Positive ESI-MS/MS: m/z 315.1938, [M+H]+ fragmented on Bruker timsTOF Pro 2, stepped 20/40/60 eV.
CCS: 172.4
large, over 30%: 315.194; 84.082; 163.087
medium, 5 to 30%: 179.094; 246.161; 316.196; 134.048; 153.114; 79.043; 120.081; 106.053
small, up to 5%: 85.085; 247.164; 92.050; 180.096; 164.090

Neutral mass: 314.1855
For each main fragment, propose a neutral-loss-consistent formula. 179.094 C8H11N4O+, 163.087 C9H11N2O+, 84.082 C5H10N+
Going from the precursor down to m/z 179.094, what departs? C8H12N2
Determine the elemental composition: C16H22N6O
Unsaturation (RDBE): 9
Q: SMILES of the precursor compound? CCC(NC(=O)N1CCCC(n2cncn2)C1)c1ccncc1
